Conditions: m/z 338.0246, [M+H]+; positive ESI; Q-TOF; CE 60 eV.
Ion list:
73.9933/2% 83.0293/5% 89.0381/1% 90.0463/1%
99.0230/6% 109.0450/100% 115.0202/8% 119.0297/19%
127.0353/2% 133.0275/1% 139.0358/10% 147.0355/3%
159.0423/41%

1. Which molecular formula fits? C11H10F3N3O2S2
2. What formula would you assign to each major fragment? 159.0423 C8H6F3+
3. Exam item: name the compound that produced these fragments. 2-methyl-N-(5-methyl-1,3,4-thiadiazol-2-yl)-5-(trifluoromethyl)benzene-1-sulfonamide
4. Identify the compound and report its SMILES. FC(F)(F)c1ccc(C)c(S(=O)(=O)Nc2nnc(C)s2)c1
